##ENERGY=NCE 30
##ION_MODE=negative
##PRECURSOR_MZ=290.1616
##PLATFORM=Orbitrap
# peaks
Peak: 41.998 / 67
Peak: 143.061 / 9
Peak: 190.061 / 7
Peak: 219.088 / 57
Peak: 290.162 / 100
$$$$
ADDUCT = [M-H]-
NEUTRAL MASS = 291.1695
CANDIDATE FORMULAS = C14H29NOS2 (-0.6 ppm), C9H22ClN9 (+0.7 ppm), C14H21N5O2 (-2.2 ppm), C9H21F4N5O (+2.2 ppm), C13H25NO6 (+2.4 ppm)
FORMULA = C14H21N5O2
FRAGMENTS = 219.088 C10H11N4O2-, 190.061 C9H8N3O2-, 41.998 CNO-
RDBE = 7
SMILES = CN(C)C(=O)c1cc(NC(=O)N2CC(N(C)C)C2)ccn1
